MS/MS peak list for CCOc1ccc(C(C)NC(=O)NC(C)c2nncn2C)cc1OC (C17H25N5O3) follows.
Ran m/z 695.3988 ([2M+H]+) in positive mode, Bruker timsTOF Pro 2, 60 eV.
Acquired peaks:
84.0559[0.17] 119.0500[0.03] 127.0988[0.20] 151.0764[0.62] 153.0780[0.09] 170.1031[0.12] 179.1076[1.00]
